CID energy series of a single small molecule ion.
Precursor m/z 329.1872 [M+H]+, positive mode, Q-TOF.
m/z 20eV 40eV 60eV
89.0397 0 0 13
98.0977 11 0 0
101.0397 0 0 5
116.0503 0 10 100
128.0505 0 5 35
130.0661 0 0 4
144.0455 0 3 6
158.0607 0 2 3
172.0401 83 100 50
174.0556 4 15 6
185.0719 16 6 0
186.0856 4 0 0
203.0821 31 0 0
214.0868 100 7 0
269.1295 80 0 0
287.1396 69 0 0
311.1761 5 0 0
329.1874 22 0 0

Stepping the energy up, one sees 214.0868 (C13H12NO2+) lose its lead to 116.0503 (C8H6N+).
- Major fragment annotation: 287.1396 C16H19N2O3+, 269.1295 C16H17N2O2+, 214.0868 C13H12NO2+, 203.0821 C11H11N2O2+, 185.0719 C11H9N2O+, 174.0556 C10H8NO2+, 172.0401 C10H6NO2+, 128.0505 C9H6N+
- MolecularFormula: C19H24N2O3
- Please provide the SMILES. CCCOc1nc2ccccc2cc1C(=O)N(C)CC1CC(O)C1
